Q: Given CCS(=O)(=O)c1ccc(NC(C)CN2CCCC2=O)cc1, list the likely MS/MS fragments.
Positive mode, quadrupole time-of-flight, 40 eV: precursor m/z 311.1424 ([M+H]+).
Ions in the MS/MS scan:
126.092;100.0%
98.097;12.3%
98.060;3.0%
69.034;10.6%
CCS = 178.7
